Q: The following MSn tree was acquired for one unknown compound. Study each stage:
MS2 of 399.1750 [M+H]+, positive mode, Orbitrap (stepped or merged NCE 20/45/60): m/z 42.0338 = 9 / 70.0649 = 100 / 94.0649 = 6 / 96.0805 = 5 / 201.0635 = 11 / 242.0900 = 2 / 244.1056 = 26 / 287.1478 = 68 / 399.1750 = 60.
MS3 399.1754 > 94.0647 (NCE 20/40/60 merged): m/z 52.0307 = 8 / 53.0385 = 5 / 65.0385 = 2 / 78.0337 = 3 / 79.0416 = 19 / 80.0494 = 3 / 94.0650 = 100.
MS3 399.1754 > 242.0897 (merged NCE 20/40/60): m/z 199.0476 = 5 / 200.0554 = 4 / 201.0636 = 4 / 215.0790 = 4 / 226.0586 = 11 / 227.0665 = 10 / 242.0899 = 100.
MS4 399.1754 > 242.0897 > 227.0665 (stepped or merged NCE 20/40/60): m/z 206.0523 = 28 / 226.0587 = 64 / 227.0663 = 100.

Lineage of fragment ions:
C17H22F3N6O2+ -(C11H14F3N5O2)-> C6H8N+
C17H22F3N6O2+ -(C6H11N3O2)-> C11H11F3N3+ -(CH3)-> C10H8F3N3+
1. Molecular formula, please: C17H21F3N6O2
2. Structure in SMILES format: n1c(C2CCN(CC(=O)Nc3ccon3)CC2)c2n(c1C(F)(F)F)CCNC2
